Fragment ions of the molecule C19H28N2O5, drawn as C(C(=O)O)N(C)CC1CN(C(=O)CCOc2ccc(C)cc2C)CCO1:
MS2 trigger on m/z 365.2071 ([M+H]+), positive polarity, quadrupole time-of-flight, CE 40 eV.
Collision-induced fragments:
Peak m/z	Abund	Annotation
128.0717	100	C6H10NO2+
102.0556	58	C4H8NO2+
135.0818	49	C9H11O+
177.0920	29	C11H13O2+
189.1223	20
98.0608	20	C5H8NO+
105.0706	17	C8H9+
100.0774	10	C5H10NO+
244.1332	10	C15H18NO2+
123.0815	9	C8H11O+
143.1172	9	C7H15N2O+
107.0872	8	C8H11+
CCS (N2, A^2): 178.8
